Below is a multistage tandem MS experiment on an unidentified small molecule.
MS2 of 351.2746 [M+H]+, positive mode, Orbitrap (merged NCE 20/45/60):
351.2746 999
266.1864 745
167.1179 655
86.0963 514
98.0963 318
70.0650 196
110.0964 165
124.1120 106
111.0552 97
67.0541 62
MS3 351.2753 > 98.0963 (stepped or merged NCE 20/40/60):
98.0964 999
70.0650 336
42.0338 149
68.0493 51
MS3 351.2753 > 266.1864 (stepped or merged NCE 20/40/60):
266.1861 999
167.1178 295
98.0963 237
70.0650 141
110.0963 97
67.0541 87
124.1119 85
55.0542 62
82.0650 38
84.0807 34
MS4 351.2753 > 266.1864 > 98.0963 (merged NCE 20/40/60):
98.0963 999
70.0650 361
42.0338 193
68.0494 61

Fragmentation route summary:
C19H35N4O2+ -(C13H23N3O2)-> C6H12N+
C19H35N4O2+ -(C5H11N)-> C14H24N3O2+ -(C8H12N2O2)-> C6H12N+
{"formula": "C19H34N4O2", "smiles": "CN1C2CCC1CN(C(=O)C(=O)NCC(C)(C)N1CCCCC1)CC2"}
